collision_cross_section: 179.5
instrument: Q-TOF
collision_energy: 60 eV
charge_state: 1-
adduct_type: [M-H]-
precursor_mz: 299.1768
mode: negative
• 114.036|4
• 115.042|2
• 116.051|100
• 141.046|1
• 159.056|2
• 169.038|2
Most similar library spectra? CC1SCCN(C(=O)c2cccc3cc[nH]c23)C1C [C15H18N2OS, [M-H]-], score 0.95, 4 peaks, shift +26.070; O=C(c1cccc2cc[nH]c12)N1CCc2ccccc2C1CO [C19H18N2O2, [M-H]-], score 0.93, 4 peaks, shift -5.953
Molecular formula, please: C18H24N2O2
Precursor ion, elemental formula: C18H23N2O2-
Connectivity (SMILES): CC(C)OC1CC(NC(=O)c2cccc3cc[nH]c23)C1(C)C
